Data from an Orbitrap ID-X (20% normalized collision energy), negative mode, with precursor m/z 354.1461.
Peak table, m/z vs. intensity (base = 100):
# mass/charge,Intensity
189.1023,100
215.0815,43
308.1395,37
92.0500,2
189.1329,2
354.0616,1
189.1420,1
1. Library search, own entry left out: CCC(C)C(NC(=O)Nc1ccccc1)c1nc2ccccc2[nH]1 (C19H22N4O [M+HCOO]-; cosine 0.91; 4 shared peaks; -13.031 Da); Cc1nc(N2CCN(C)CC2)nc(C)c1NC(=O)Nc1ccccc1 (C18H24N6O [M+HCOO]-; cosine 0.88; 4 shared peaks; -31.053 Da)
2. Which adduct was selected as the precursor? [M+HCOO]-
3. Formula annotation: C18H19N3O2
4. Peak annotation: 308.1395 C18H18N3O2-
5. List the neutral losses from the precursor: CH2O2 (formic acid from the adduct) to 308.1395
6. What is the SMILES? Cc1c(NC(=O)Nc2ccccc2)cccc1NC(=O)C1CC1
